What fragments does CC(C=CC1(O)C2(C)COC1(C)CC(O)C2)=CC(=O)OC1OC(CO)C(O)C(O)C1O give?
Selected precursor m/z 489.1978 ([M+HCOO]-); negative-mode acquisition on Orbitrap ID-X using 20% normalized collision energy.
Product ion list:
strong (>30%): 281.1379 [C15H21O5-]
medium (5-30%): 305.1378 [C17H21O5-] 323.1482 [C17H23O6-]
weak (<5%): 113.0240 [C5H5O3-] 161.0451 [C6H9O5-] 295.1532 [C16H23O5-] 305.2099
